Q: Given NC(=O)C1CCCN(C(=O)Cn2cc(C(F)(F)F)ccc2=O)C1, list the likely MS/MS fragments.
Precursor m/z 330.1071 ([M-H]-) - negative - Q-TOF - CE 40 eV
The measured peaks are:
{x=162.017 y=100 [C6H3F3NO-]; x=110.041 y=45; x=136.020 y=33; x=156.026 y=17; x=129.015 y=12; x=270.087 y=5 [C12H11F3N3O-]; x=290.096 y=4 [C14H13FN3O3-]; x=310.096 y=4; x=200.073 y=3; x=270.092 y=3; x=118.029 y=2 [C7H4NO-]}
